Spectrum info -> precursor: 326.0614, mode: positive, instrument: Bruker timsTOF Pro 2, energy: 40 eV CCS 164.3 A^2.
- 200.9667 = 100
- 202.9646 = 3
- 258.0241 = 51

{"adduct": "[M+H]+", "formula": "C12H16BrN5O", "fragments": "258.0241 C9H13BrN3O+; 200.9667 C6H6BrN2O+", "groups": "amide; pyrazole; aryl bromide", "smiles": "Cc1c(Br)c(C(=O)N(C)CCn2cccn2)nn1C"}
